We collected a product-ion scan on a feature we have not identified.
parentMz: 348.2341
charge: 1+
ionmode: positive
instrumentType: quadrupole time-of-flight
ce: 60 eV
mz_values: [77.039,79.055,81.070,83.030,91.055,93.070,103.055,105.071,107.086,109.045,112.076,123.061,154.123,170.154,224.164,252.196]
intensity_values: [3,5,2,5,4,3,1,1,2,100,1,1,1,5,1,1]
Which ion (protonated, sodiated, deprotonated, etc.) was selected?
[M+H]+
What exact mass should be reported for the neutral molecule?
347.2261
Annotate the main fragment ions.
170.154 C10H20NO+, 109.045 C7H6F+, 79.055 C6H7+
Fragment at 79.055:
C6H7+
Which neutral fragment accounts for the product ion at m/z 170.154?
C11H11FO
Which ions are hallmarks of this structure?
109.045 = fluorobenzyl, 91.055 = benzyl/tropylium
Molecular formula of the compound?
C21H30FNO2
Structure, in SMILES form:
CC(CCc1ccccc1F)C(=O)N1CCC2(CCC(O)CC2)CC1
What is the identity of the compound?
4-(2-fluorophenyl)-1-{9-hydroxy-3-azaspiro[5.5]undecan-3-yl}-2-methylbutan-1-one
